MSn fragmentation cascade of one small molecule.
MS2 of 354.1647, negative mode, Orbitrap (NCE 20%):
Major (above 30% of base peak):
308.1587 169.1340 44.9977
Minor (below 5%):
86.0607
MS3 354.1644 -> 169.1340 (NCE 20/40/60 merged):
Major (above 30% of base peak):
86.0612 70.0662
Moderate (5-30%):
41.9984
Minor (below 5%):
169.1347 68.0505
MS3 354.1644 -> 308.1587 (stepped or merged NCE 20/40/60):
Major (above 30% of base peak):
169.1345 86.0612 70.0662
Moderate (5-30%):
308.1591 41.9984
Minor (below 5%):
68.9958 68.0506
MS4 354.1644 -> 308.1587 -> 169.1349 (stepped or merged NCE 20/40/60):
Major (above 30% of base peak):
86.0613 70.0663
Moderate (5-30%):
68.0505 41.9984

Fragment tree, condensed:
C14H23F3N3O4- -(C5H6F3NO3)-> C9H17N2O-
C14H23F3N3O4- -(CH2O2)-> C13H21F3N3O2- -(C4H4F3NO)-> C9H17N2O-
{"adduct": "[M+HCOO]-", "formula": "C13H22F3N3O2", "smiles": "CC(C)C(=O)N1CCCN(C(=O)NC(C)C(F)(F)F)CC1", "name": "4-(2-methylpropanoyl)-N-(1,1,1-trifluoropropan-2-yl)-1,4-diazepane-1-carboxamide"}
